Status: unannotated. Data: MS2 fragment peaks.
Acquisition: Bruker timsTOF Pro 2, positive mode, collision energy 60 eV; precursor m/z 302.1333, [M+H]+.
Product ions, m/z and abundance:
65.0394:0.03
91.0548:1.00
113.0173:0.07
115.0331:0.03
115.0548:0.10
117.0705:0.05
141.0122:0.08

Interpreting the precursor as [M+H]+ gives M = 302.1333 - 1.0073, i.e. 301.1260 Da.
Candidates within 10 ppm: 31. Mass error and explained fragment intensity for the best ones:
C16H19N3OS +3.8 ppm, 100%
C13H17F2N3O3 +7.4 ppm, 100%
C18H20ClNO +8.9 ppm, 100%
Same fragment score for C16H19N3OS and C13H17F2N3O3; reported formula C16H19N3OS (error +3.8 ppm, RDBE 9).
Identify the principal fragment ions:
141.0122 C5H5N2OS+, loss of C11H15N
117.0705 C9H9+, loss of C7H11N3OS
115.0548 C9H7+, loss of C7H13N3OS
113.0173 C4H5N2S+, loss of C12H15NO
91.0548 C7H7+, loss of C9H13N3OS
The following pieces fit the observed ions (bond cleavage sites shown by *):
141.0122 *C(=O)Cc1nnc(C)s1
113.0173 *Cc1nnc(C)s1
Confirmed: Cc1nnc(CC(=O)NCC2(c3ccccc3)CCC2)s1 (C16H19N3OS).
